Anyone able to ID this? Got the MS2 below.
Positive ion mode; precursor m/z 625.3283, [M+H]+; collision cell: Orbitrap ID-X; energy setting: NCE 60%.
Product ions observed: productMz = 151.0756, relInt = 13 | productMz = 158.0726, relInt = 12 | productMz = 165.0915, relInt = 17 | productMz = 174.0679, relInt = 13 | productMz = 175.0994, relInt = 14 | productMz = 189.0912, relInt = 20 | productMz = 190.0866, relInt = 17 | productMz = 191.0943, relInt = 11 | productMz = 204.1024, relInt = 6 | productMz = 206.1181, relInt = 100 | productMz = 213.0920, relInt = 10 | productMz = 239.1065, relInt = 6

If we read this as [M+H]+, the neutral should be 625.3283 - 1.0073 = 624.3210 Da.
Mass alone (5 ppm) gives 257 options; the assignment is C38H44N2O6, error +1.7 ppm, RDBE 18.
Here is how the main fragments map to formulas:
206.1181 C12H16NO2+, loss of C26H29NO4
190.0866 C11H12NO2+, loss of C27H33NO4
189.0912 C12H13O2+, loss of C26H32N2O4
175.0994 C11H13NO+, loss of C27H32NO5
174.0679 C11H10O2+, loss of C27H35N2O4
165.0915 C10H13O2+, loss of C28H32N2O4
151.0756 C9H11O2+, loss of C29H34N2O4
Output: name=Dauricine; formula=C38H44N2O6; smiles=c12cc(OC)c(OC)cc1CCN(C)C2Cc1ccc(O)c(Oc2ccc(CC3c4cc(OC)c(OC)cc4CCN3C)cc2)c1
Which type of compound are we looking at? Organoheterocyclic compounds > Isoquinolines and derivatives > Benzylisoquinolines
